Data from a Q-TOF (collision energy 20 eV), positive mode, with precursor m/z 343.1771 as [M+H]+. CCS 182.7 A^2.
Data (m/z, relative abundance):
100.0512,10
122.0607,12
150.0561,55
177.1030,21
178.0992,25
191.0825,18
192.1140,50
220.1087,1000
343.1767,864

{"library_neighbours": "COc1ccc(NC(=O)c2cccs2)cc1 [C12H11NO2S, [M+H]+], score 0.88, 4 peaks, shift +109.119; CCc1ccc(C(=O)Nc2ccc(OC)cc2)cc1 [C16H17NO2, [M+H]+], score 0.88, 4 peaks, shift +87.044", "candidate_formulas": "C15H23FN4O4 (-1.5 ppm), C18H22N4O3 (+1.8 ppm), C16H24F2N4S (+2.5 ppm), C10H27ClN8OS (-5.5 ppm), C18H27FO3S (+9.7 ppm); 48 CHNOPSFCl formulas within 10 ppm", "formula": "C18H22N4O3", "smiles": "Cc1nnc(C23CCCC2CN(C(=O)c2oc(C4CC4)nc2C)C3)o1"}
